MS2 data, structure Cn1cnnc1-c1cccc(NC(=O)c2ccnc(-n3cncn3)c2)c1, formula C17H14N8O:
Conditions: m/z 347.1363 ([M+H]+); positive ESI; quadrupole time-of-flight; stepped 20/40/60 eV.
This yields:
347.137 999 C17H15N8O+
320.126 320
201.078 249 C10H9N4O+
305.115 219
174.090 56
147.078 56
146.070 53 C8H8N3+
160.051 51
118.039 42
Ion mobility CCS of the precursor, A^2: 191.1
